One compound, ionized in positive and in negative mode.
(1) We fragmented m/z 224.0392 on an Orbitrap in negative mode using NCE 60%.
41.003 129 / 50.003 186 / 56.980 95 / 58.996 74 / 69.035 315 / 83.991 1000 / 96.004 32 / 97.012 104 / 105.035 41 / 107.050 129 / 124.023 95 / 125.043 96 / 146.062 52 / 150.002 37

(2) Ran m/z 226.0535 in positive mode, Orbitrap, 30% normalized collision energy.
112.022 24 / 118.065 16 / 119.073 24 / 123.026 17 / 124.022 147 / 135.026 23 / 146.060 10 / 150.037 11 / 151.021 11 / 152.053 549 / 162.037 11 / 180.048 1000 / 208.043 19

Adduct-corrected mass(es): 225.0465 from 224.0392 as [M-H]-, 225.0462 from 226.0535 as [M+H]+.
Question: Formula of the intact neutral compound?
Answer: C10H11NO3S
Question: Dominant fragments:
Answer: from the [M+H]+ precursor, 180.048 C9H10NOS+, 152.053 C8H10NS+, 124.022 C6H6NS+
Question: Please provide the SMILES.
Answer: O=C(O)CN1C(=O)CCCc2sccc21
